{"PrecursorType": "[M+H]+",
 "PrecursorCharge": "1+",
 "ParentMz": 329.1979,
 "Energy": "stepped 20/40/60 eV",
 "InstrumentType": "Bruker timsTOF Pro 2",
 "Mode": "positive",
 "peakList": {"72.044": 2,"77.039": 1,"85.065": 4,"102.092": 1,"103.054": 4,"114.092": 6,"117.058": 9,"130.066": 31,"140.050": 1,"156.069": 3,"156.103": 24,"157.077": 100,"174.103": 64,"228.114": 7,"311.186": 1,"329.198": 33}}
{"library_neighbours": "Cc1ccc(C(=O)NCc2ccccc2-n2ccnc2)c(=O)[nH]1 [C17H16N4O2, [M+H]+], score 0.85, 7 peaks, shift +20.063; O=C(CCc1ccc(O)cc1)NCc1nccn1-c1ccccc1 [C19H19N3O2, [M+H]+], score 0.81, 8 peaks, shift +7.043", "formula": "C18H24N4O2", "smiles": "C(=O)(CCNC(=O)C(C)(C)C)NCc1ccccc1-n1cccn1", "name": "2,2-dimethyl-N-[2-({[2-(1H-pyrazol-1-yl)phenyl]methyl}carbamoyl)ethyl]propanamide"}
